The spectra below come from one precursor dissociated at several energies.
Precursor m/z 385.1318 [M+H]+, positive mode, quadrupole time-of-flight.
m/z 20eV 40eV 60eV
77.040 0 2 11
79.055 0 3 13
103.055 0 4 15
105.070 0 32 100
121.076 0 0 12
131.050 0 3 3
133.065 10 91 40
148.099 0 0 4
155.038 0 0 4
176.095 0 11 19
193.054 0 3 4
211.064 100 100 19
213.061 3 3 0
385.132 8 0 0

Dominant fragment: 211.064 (C10H12ClN2O+) at low energy, 105.070 (C8H9+) at high energy.
Question: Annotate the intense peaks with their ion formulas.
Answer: 211.064 C10H12ClN2O+; 176.095 C10H12N2O+; 133.065 C9H9O+; 105.070 C8H9+; 103.055 C8H7+; 79.055 C6H7+; 77.040 C6H5+
Question: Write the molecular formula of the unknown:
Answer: C21H21ClN2O3
Question: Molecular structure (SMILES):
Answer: O=C(CC1CCOc2ccccc21)Nc1cc(N2CCCC2=O)ccc1Cl
